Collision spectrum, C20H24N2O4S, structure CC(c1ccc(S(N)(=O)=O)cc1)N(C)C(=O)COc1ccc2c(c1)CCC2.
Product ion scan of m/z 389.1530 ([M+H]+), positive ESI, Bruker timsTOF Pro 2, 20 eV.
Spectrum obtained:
strong (>30%): 206.118 [C12H16NO2+] 389.153 [C20H25N2O4S+]
medium (5-30%): 147.081 [C10H11O+] 184.043 [C8H10NO2S+]
weak (<5%): 135.081 [C9H11O+] 175.076 [C11H11O2+] 354.115 [C20H20NO3S+] 372.125 [C20H22NO4S+]
CCS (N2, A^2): 205.3
